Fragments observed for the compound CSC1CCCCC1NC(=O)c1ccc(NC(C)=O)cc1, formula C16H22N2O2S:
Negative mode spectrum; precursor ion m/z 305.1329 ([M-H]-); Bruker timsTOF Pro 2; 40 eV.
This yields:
92.0507 51 C6H6N-
133.0533 43 C8H7NO-
134.0610 50 C8H8NO-
177.0667 9 C9H9N2O2-
215.1199 47 C13H15N2O-
229.0983 9 C13H13N2O2-
257.1302 100 C15H17N2O2-
305.1339 28 C16H21N2O2S-
Ion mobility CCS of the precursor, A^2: 183.0
